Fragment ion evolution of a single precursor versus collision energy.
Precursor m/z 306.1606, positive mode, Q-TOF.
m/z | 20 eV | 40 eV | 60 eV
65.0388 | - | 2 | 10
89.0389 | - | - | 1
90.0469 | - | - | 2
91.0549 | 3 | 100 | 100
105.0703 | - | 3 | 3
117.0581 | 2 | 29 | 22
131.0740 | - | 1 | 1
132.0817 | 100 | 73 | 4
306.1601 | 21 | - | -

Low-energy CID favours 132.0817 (C9H10N+), whereas high-energy CID favours 91.0549 (C7H7+).
Anyone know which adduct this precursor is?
[M+H-CH3OH]+
Formula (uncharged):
C20H23N3O2
Annotated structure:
c1cccc(NC(C)c2nnc(-c3ccc(C)c(C)c3)o2)c1COC
What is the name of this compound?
N-{1-[5-(3,4-dimethylphenyl)-1,3,4-oxadiazol-2-yl]ethyl}-2-(methoxymethyl)aniline
